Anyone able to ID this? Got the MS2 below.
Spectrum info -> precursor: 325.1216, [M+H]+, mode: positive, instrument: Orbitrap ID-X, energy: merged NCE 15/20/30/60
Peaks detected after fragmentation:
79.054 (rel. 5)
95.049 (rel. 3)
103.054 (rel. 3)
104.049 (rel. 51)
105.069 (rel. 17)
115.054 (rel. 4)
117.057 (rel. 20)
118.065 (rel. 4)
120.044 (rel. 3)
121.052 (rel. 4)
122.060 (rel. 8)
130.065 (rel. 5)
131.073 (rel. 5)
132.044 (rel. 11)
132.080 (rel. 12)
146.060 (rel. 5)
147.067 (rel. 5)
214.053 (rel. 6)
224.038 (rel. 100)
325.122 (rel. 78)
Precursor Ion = C15H21N2O4S+
Formula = C15H20N2O4S
Groups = amide; aniline nitrogen; sulfonamide; benzene ring; morpholine
Smiles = CC1CN(C(=O)c2cccc(N3CCCS3(=O)=O)c2)CCO1
